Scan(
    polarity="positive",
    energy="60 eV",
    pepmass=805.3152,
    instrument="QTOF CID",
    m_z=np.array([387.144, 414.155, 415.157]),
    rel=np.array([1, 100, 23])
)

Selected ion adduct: [2M+Na]+
Which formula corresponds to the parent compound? C21H21N5O3
Molecular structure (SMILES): COc1ccccc1N1CCC(NC(=O)c2ccccc2Cn2cncn2)C1=O
Molecule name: N-[1-(2-methoxyphenyl)-2-oxopyrrolidin-3-yl]-2-[(1H-1,2,4-triazol-1-yl)methyl]benzamide
